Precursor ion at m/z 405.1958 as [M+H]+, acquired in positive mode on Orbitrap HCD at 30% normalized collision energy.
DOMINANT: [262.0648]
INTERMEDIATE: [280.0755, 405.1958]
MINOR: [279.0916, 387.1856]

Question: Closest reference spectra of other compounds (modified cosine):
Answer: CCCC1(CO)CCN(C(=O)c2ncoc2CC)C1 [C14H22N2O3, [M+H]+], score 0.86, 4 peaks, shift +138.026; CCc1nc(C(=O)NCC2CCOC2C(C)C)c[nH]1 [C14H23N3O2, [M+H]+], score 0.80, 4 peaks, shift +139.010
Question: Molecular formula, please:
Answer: C20H28N4O3S
Question: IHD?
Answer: 9
Question: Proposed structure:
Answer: Cc1nc(-c2c(C)c(C)nn(C)c2=O)sc1C(=O)NCC(O)C1CCCCC1
